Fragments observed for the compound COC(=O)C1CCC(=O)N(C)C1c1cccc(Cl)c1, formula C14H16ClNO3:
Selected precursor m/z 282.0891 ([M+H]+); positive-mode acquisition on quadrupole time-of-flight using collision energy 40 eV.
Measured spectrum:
M/Z | Relative intensity | Annotation
:--- | :--- | :---
115.0547 | 5 | C9H7+
125.0156 | 5 | C7H6Cl+
127.0545 | 23 | C10H7+
128.0625 | 34 | C10H8+
130.0781 | 13 | C10H10+
149.0155 | 22 | C9H6Cl+
151.0310 | 7 | C9H8Cl+
154.0423 | 21 | C8H9ClN+
155.0262 | 5 | C8H8ClO+
163.0313 | 28 | C10H8Cl+
165.0468 | 6 | C10H10Cl+
177.0105 | 100 | C10H6ClO+
191.0262 | 45 | C11H8ClO+
219.0208 | 5 | C12H8ClO2+
222.0683 | 10 | C12H13ClNO+
